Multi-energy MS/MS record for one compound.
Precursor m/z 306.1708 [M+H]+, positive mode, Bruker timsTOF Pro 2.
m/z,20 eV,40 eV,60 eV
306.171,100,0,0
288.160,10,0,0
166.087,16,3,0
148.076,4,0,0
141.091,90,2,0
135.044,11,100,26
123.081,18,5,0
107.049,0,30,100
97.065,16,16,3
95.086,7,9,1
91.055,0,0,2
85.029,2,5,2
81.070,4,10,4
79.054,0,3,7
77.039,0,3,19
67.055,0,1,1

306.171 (C17H24NO4+) is most intense at low collision energy but is overtaken by 107.049 (C7H7O+) at high collision energy.
Assigned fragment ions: 166.087 C9H12NO2+; 141.091 C8H13O2+; 135.044 C8H7O2+; 123.081 C8H11O+; 107.049 C7H7O+; 97.065 C6H9O+; 77.039 C6H5+. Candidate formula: C17H23NO4. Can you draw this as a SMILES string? CN(Cc1ccc(C(=O)O)cc1)C(=O)CCC1CCCCO1.
